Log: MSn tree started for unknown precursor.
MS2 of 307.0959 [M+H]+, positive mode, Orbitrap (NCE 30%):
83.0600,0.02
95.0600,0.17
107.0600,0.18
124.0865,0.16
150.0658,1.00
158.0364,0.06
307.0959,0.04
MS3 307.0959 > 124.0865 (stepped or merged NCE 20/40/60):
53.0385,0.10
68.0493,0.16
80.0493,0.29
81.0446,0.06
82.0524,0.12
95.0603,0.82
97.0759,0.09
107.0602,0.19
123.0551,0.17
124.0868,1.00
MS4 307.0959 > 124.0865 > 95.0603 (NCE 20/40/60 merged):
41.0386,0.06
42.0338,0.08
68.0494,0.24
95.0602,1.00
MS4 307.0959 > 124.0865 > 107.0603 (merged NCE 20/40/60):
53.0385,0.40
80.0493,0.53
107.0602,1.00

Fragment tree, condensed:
C14H16ClN4O2+ -(C8H6ClNO2)-> C6H10N3+ -(CH3N)-> C5H7N2+
C14H16ClN4O2+ -(C8H6ClNO2)-> C6H10N3+ -(H3N)-> C6H7N2+
Molecular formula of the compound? C14H15ClN4O2. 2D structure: COc1ccc(Cl)cc1NC(=O)N1CCc2nc[nH]c2C1. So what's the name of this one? N-(5-CHLORO-2-METHOXYPHENYL)-1H,4H,5H,6H,7H-IMIDAZO[4,5-C]PYRIDINE-5-CARBOXAMIDE.
